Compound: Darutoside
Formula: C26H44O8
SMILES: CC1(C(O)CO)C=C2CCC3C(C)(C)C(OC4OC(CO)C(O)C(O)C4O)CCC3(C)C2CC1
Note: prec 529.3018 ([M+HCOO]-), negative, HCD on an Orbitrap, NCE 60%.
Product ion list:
44.9976   1.00 (CHO2-); 59.0133   0.02 (C2H3O2-); 71.0132   0.06 (C3H3O2-); 85.0288   0.03 (C4H5O2-); 101.0237   0.03
